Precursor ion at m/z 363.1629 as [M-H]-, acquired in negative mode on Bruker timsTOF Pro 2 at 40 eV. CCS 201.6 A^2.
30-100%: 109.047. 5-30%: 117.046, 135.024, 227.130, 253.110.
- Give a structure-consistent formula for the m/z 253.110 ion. C14H13N4O-
- Anyone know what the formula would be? C21H21FN4O
- Putative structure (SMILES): c12nnc(-c3ccc(NC(=O)Cc4ccc(F)cc4)cc3)n1CCCCC2
